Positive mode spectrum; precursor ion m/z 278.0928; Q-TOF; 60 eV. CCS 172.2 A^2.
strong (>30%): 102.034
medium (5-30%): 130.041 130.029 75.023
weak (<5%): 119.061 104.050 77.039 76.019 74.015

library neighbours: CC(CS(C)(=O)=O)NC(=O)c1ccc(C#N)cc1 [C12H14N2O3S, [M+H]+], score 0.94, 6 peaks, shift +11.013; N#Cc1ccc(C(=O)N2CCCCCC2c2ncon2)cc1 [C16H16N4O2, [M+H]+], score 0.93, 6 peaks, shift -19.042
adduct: [M+H]+
formula: C16H11N3O2
precursor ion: C16H12N3O2+
fragments: 130.029 C8H4NO+, 102.034 C7H4N+, 75.023 C6H3+
groups: amide, lactam, nitrile, benzene ring
smiles: N#Cc1ccc(C(=O)Nc2ccc3c(c2)CC(=O)N3)cc1
